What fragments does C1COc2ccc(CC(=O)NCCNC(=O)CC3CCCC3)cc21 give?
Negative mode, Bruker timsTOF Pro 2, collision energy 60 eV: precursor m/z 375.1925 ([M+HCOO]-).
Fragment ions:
mass,RA
133.0635,76
157.0381,104
157.0598,108
169.1345,999
